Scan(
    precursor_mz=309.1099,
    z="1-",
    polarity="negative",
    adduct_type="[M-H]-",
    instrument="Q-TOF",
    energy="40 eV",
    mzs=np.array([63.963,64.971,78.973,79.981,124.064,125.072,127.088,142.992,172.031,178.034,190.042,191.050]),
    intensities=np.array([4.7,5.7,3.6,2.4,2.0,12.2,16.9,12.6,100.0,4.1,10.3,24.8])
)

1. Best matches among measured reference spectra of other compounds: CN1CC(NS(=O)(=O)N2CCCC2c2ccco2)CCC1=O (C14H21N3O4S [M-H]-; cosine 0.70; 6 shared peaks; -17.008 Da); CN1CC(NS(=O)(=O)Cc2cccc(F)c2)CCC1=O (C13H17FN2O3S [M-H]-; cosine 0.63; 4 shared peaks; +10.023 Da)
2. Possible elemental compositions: C7H15F5N6O2 (-1.6 ppm), C12H20F2N2O3S (+2.9 ppm), C17H23ClOS (+4.4 ppm), C14H19ClN4O2 (-8.0 ppm); 43 CHNOPSFCl formulas within 10 ppm
3. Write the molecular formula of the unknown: C12H20F2N2O3S
4. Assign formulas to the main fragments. 191.050 C6H11N2O3S-; 190.042 C6H10N2O3S-; 172.031 C6H8N2O2S-; 142.992 C4H3N2O2S-; 127.088 C6H11N2O-; 125.072 C6H9N2O-; 64.971 HO2S-; 63.963 O2S-
5. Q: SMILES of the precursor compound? CCN1CC(NS(=O)(=O)CC2CCCC2(F)F)CC1=O
